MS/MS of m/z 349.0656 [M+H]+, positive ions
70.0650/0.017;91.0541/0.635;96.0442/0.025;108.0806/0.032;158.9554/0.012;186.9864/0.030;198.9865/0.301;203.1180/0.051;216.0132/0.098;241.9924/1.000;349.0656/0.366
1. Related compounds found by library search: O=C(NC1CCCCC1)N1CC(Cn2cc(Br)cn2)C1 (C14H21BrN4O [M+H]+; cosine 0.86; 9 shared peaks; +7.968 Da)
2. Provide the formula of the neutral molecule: C15H17BrN4O
3. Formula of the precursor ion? C15H18BrN4O+
4. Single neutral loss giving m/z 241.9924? C7H9N
5. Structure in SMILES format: O=C(NCc1ccccc1)N1CC(Cn2cc(Br)cn2)C1
6. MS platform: Orbitrap ID-X
7. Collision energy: 30% (normalized)
